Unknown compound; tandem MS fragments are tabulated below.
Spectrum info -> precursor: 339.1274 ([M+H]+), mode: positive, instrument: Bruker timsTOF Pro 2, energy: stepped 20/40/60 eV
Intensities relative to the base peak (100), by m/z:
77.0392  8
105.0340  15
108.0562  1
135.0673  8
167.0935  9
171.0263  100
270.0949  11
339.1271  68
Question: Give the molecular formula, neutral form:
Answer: C15H16F2N4O3
Question: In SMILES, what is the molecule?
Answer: COC1CC(c2ncn[nH]2)N(Cc2ccc3c(c2)OC(F)(F)O3)C1
